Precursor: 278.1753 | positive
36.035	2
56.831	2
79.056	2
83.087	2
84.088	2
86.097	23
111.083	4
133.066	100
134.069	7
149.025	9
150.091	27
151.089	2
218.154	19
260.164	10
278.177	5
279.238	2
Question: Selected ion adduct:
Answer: [M+H]+
Question: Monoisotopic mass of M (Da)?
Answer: 277.1678
Question: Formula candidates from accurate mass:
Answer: C16H23NO3 (+0.8 ppm), C9H23N7OS (-1.6 ppm), C9H20FN7O2 (+6.4 ppm), C14H20FN5 (-8.1 ppm), C14H22F3NO (+9.6 ppm); 9 CHNOPSFCl formulas within 10 ppm
Question: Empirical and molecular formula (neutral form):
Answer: C16H23NO3
Question: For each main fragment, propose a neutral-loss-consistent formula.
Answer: 260.164 C16H22NO2+, 218.154 C14H20NO+, 150.091 C9H12NO+, 133.066 C9H9O+, 86.097 C5H12N+
Question: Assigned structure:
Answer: CCc1ccc(C(=O)NC(C)(CC(=O)O)C(C)C)cc1
Question: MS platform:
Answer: Bruker timsTOF Pro 2
Question: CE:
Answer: 20 eV
Question: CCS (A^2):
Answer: 167.7
